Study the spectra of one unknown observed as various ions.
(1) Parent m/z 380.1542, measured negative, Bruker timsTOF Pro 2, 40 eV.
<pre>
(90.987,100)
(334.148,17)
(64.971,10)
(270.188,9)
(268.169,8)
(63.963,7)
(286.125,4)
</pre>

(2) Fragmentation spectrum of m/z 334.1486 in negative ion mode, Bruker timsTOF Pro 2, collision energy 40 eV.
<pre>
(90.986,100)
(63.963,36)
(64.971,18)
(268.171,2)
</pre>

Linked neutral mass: 335.1560 from 380.1542 as [M+HCOO]-, 335.1559 from 334.1486 as [M-H]-
- Top-ranked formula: C18H25NO3S
- Peak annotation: from the [M+HCOO]- precursor, 334.148 C18H24NO3S-, 270.188 C18H24NO-, 268.169 C18H22NO-, 90.987 C2H3O2S-, 64.971 HO2S-
- Annotated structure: Cc1cccc(C2(CNC(=O)C3CCS(=O)(=O)C3)CCCC2)c1
